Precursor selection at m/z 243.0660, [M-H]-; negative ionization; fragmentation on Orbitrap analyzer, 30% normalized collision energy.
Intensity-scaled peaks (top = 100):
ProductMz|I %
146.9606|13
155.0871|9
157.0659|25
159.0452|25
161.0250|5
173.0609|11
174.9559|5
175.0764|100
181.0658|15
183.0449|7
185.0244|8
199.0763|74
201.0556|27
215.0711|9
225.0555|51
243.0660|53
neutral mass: 244.0736
precursor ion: C14H11O4-
fragments: 225.0555 C14H9O3-; 199.0763 C13H11O2-; 181.0658 C13H9O-
formula: C14H12O4
np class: Shikimates and Phenylpropanoids / Stilbenoids
smiles: Oc1cc(O)cc(C=Cc2ccc(O)cc2O)c1
name: Oxyresveratrol
reported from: Veratrum grandiflorum, Morus alba and 14 more
